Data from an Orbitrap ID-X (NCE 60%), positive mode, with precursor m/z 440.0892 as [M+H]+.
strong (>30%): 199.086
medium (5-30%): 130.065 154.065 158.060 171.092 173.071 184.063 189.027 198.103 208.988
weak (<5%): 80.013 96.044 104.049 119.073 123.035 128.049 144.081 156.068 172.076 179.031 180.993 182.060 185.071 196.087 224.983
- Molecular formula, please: C19H16F3N3O4S
- Precursor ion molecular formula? C19H17F3N3O4S+
- Structure, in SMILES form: O=c1ccc(-c2ccccc2)nn1CCNS(=O)(=O)c1ccc(OC(F)(F)F)cc1
